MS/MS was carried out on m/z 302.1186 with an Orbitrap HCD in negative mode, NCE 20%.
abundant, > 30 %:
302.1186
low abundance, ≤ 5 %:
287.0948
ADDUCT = [M-H]-
CANDIDATE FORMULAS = C20H17NO2 (-0.2 ppm), C12H18F5NO2 (+0.4 ppm), C13H14FN7O (+4.9 ppm); 21 CHNOPSFCl formulas within 5 ppm
FORMULA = C20H17NO2
GROUPS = amide; methoxy; benzene ring
SMILES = COc1cccc(C(=O)Nc2cccc(-c3ccccc3)c2)c1
